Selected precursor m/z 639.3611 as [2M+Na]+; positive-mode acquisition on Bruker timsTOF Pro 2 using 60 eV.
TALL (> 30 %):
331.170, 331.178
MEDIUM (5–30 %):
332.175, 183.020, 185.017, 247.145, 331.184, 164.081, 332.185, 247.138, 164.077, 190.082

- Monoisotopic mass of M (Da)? 308.1848
- Give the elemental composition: C15H24N4O3
- Give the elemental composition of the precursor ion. C30H48N8NaO6+
- What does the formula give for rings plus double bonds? 6
- Canonical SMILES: Cc1noc(C(C)(C)NC(=O)CN2CCCCCCC2=O)n1
